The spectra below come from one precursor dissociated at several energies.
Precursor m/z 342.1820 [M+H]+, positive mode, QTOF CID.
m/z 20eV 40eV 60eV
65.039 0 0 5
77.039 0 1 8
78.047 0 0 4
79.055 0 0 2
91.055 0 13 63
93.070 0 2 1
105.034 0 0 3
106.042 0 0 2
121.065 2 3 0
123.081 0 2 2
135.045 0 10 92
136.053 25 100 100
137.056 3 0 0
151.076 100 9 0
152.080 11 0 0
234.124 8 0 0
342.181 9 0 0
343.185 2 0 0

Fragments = 151.076 C9H11O2+; 135.045 C8H7O2+; 91.055 C7H7+
Formula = C19H23N3O3
Smiles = C1CC=CC1CC(=O)Nc1ccnn1Cc1cccc(OC)c1OC
